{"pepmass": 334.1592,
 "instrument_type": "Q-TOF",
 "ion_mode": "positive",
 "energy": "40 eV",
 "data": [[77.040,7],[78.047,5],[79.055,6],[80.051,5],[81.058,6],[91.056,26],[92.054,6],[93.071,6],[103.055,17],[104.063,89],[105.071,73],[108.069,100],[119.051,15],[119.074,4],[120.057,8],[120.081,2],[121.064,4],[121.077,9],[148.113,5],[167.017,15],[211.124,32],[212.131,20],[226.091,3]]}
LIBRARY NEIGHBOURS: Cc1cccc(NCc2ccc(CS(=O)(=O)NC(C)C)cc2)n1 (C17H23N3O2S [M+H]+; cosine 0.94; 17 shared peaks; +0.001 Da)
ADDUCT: [M+H]+
FORMULA: C17H23N3O2S
FRAGMENTS: 212.131 C14H16N2+, 211.124 C14H15N2+, 167.017 C8H7O2S+, 108.069 C6H8N2+, 105.071 C8H9+, 104.063 C8H8+, 103.055 C8H7+, 91.056 C7H7+
DIAGNOSTIC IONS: 91.056 = benzyl/tropylium; 77.040 = phenyl
GROUPS: sulfonamide; benzene ring; pyridine
SMILES: n1ccc(C)cc1NCc1ccc(CS(=O)(=O)NC(C)C)cc1
